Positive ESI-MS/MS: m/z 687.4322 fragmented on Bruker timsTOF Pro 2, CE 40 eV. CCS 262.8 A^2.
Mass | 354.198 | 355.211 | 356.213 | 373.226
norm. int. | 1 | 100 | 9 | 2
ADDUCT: [2M+Na]+
FORMULA: C18H28N4O2
FRAGMENTS: 355.211 C18H28N4NaO2+
